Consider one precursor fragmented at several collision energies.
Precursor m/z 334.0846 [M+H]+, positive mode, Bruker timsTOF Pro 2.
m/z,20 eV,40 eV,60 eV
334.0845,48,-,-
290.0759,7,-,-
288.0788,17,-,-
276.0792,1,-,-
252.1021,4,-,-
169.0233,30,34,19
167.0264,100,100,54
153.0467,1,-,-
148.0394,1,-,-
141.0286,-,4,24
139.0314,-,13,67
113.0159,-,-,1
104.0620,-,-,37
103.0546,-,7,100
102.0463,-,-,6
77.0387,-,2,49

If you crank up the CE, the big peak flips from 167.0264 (C9H8ClO+) to 103.0546 (C8H7+).
{"formula": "C17H16ClNO4", "smiles": "Cc1cc(Cl)c(C(=O)Nc2cccc(OCC(=O)O)c2)cc1C"}
